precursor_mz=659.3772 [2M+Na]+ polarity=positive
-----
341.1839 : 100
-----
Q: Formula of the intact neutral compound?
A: C18H26N2O3
Q: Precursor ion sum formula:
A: C36H52N4NaO6+
Q: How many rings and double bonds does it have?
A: 7
Q: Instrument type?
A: Bruker timsTOF Pro 2
Q: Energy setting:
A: 20 eV
Q: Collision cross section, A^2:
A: 252.8
